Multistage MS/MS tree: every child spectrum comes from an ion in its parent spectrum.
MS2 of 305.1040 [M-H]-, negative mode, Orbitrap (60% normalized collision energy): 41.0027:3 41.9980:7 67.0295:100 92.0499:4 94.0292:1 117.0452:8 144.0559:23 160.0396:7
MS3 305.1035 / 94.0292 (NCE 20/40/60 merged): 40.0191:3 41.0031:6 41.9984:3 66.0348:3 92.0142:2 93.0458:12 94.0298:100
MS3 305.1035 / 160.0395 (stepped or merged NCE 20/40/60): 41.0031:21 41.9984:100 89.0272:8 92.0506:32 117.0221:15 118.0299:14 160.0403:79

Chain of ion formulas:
C17H13N4O2-, minus C8H7N3 gives C9H6NO2-
FORMULA: C17H14N4O2
SMILES: c1nc(-n2cccn2)ccc1C(=O)Nc1cccc(C(C)=O)c1
